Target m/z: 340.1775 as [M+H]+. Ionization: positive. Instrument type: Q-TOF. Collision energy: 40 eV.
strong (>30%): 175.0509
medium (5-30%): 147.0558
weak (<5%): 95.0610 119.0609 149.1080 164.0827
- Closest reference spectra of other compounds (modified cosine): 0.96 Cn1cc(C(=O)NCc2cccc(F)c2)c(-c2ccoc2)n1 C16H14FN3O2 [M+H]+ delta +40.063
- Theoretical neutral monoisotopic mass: 339.1695
- Candidate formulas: C18H21N5O2 (+2.1 ppm), C10H22F5N5O2 (+2.5 ppm), C14H26FNO7 (+2.6 ppm), C15H25N5O2S (-7.9 ppm), C13H19F2N9 (-8.6 ppm); 33 CHNOPSFCl formulas within 10 ppm
- What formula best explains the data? C18H21N5O2
- Top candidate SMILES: Cn1nccc1C1CCN(C(=O)c2ccc3c(c2)[nH]c(=O)n3C)CC1
- Identity: 1-methyl-5-[4-(1-methyl-1H-pyrazol-5-yl)piperidine-1-carbonyl]-2,3-dihydro-1H-1,3-benzodiazol-2-one
